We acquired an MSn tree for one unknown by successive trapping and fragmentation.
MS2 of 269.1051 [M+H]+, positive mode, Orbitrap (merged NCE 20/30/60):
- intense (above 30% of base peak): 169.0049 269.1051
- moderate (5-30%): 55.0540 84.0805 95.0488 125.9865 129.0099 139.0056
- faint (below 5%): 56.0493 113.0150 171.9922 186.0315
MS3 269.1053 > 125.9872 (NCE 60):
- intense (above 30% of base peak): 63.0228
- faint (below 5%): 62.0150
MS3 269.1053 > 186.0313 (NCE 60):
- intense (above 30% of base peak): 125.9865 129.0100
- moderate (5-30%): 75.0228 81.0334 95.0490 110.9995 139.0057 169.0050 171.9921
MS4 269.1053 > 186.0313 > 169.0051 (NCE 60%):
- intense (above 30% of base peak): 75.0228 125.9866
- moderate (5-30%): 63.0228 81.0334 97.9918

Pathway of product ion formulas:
C13H18ClN2O2+ -(C7H15N2O)-> C6H3ClO+
C13H18ClN2O2+ -(C5H9N)-> C8H9ClNO2+ -(H3N)-> C8H6ClO2+
formula	C13H17ClN2O2
smiles	COc1cc(Cl)ccc1C(=O)NC1CCNCC1
